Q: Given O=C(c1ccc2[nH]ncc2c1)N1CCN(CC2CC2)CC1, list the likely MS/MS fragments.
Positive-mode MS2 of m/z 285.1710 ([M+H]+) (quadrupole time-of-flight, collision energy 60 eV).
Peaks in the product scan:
m/z	rel_int	ion
63.0228	47	C5H3+
90.0338	729
117.0452	1000	C7H5N2+
145.0404	312	C8H5N2O+
